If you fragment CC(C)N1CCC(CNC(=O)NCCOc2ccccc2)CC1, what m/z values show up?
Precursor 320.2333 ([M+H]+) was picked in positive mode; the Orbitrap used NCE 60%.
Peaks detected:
44.0493[0.136] C2H6N+, 56.0492[0.040] C3H6N+, 69.0695[0.042] C5H9+, 81.0695[0.058] C6H9+, 96.0804[0.053] C6H10N+, 98.0961[1.000] C6H12N+, 106.0648[0.023] C7H8N+, 124.0754[0.043] C7H10NO+, 140.1432[0.430] C9H18N+, 141.1020[0.518] C7H13N2O+, 183.1493[0.445] C10H19N2O+
